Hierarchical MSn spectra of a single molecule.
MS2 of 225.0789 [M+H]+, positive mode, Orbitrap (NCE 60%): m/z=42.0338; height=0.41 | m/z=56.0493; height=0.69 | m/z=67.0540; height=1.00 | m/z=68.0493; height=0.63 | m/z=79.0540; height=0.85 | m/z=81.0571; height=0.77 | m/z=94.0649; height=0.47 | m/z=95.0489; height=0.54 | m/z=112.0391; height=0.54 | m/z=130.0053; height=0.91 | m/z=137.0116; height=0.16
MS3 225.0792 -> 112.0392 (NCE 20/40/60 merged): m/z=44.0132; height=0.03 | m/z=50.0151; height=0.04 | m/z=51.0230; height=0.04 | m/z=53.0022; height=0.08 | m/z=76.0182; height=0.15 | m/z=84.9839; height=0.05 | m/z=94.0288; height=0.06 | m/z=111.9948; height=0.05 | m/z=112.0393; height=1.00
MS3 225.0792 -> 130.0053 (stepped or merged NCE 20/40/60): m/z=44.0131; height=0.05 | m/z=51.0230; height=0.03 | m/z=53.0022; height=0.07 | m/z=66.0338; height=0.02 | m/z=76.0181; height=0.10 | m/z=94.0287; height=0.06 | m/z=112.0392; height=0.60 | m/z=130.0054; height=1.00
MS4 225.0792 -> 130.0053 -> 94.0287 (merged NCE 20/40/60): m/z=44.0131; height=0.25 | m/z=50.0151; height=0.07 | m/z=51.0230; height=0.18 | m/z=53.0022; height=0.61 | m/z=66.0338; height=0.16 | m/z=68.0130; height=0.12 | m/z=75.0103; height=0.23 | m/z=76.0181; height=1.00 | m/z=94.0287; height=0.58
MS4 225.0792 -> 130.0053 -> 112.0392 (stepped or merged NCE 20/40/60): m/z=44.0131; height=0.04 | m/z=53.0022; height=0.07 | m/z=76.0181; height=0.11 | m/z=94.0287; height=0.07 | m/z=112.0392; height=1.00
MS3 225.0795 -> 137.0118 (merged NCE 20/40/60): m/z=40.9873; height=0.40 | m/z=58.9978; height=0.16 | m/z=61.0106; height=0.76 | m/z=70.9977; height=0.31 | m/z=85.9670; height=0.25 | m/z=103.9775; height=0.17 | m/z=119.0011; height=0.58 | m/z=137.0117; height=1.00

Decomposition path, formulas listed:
C11H14ClN2O+ -(C6H9N)-> C5H5ClNO+ -(ClH)-> C5H4NO+
What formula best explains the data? C11H13ClN2O
Can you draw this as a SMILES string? Clc1ccc(OCC2CC3CC3N2)cn1
What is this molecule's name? Ropanicant
